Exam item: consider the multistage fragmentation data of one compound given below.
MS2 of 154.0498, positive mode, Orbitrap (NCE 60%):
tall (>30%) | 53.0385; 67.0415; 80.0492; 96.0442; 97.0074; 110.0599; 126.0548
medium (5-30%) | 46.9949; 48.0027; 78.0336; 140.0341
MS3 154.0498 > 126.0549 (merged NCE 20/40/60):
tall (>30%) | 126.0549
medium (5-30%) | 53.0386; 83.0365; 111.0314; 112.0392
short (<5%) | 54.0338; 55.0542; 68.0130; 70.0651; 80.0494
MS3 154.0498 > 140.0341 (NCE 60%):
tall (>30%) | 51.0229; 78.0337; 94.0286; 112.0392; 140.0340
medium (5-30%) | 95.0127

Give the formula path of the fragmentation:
C7H8NO3+ -(CO)-> C6H8NO2+
C7H8NO3+ -(CH2)-> C6H6NO3+
1. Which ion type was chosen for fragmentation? [M+H]+
2. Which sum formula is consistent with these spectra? C7H7NO3
3. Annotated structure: C(=O)(O)c1ccc(=O)n(C)c1
4. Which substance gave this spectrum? 1-methyl-6-oxo-1,6-dihydropyridine-3-carboxylic acid
